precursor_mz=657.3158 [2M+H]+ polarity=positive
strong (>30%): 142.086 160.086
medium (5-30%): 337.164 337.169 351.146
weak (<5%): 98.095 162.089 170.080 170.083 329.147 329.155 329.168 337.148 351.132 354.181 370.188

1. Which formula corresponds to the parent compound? C17H20N4O3
2. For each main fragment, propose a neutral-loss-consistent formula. 160.086 C9H10N3+, 142.086 C7H12NO2+
3. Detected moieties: amide; methoxy; carbamate; benzene ring; pyrazole
4. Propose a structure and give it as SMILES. n1[nH]ccc1-c1ccc(NC(=O)C2(NC(=O)OC)CCCC2)cc1
5. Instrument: Bruker timsTOF Pro 2
6. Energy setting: 40 eV
7. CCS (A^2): 258.4
